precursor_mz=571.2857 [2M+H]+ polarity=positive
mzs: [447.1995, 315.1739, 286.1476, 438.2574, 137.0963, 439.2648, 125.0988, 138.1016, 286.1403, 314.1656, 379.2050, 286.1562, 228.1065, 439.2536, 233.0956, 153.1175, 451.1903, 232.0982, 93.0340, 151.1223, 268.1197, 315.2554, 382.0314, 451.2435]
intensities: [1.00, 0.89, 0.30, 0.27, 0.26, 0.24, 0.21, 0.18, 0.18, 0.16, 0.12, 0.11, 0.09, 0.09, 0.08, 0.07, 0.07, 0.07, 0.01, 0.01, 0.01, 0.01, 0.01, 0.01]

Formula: C14H23NO3S
Fragments: 153.1175 C9H15NO+; 125.0988 C8H13O+
Groups: sulfonamide
Smiles: O=S(=O)(CC1CCC1)N1CC2(CCCO2)C1C1CC1
Instrument: Bruker timsTOF Pro 2
Collision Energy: 20 eV
Ccs: 227.9
